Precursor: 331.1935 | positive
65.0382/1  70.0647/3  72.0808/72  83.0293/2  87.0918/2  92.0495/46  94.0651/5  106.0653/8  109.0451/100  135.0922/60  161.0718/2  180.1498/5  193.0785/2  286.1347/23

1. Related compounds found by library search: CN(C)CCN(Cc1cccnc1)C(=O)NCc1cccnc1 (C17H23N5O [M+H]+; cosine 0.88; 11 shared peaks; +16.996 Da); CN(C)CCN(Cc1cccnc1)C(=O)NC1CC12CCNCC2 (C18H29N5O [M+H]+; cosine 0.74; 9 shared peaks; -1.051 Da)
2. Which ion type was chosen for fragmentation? [M+H]+
3. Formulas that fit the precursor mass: C18H23FN4O (+1.9 ppm), C18H31FS2 (+3.3 ppm), C17H28ClFN2O (-3.6 ppm), C12H25F3N4O3 (-5.0 ppm), C14H29ClF2N2O2 (-7.1 ppm); 30 CHNOPSFCl formulas within 10 ppm
4. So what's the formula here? C18H23FN4O
5. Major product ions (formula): 135.0922 C8H11N2+; 109.0451 C7H6F+; 72.0808 C4H10N+
6. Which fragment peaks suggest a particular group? 109.0451 = fluorobenzyl
7. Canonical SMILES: CN(C)CCN(Cc1cccnc1)C(=O)NCc1ccccc1F
8. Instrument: Bruker timsTOF Pro 2
9. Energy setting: 40 eV
10. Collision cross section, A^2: 177.0
